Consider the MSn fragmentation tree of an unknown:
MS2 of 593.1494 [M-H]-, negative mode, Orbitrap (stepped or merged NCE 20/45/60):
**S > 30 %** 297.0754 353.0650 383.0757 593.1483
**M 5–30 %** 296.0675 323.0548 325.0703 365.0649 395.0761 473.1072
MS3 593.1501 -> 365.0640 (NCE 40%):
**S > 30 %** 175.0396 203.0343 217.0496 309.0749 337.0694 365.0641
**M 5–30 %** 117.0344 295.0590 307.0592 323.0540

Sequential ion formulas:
C27H29O15- -(C7H16O8)-> C20H13O7-
Which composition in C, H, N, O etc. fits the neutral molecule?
C27H30O15
Structure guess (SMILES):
O=c1cc(-c2ccc(O)cc2)oc2c(C3OC(CO)C(O)C(O)C3O)c(O)c(C3OC(CO)C(O)C(O)C3O)c(O)c12
Identify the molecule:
Vicenin 2
